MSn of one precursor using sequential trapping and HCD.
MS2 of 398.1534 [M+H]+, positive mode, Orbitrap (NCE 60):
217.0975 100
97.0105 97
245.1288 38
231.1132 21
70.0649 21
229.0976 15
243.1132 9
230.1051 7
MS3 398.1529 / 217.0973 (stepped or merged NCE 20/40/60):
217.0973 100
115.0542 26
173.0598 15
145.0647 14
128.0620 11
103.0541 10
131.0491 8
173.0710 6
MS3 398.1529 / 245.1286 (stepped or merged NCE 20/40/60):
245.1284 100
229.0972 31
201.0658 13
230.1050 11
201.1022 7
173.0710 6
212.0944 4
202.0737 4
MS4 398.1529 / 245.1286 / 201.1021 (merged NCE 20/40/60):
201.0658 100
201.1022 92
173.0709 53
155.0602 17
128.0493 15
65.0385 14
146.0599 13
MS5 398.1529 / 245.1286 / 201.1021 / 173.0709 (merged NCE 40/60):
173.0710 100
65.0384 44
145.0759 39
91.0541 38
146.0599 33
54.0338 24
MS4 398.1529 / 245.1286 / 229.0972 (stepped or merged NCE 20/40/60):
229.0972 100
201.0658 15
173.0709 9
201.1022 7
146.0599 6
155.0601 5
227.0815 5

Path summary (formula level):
C21H24N3O3S+, minus C9H11NOS gives C12H13N2O2+
C21H24N3O3S+, minus C7H7NOS gives C14H17N2O2+, minus C2H4O gives C12H13N2O+, minus C2H4 gives C10H9N2O+
C21H24N3O3S+, minus C7H7NOS gives C14H17N2O2+, minus CH4 gives C13H13N2O2+
Question: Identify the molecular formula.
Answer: C21H23N3O3S
Question: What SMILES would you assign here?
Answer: COc1ccc(-c2cc3n(n2)CCCN(C(=O)Cc2cccs2)C3)cc1OC
